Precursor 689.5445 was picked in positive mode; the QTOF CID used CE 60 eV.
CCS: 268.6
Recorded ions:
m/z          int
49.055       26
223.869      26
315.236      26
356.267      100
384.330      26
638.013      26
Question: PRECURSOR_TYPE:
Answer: [2M+Na]+
Question: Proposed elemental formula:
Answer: C20H35N3O
